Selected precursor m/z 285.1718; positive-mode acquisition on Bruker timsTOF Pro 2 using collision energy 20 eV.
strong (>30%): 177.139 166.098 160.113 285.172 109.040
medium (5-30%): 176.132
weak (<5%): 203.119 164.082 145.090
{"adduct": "[M+H]+", "formula": "C16H20N4O", "groups": "amide, aniline nitrogen, benzene ring, pyrazole", "smiles": "Cc1[nH]ncc1C(=O)N1Cc2ccccc2N(C)CC1C"}
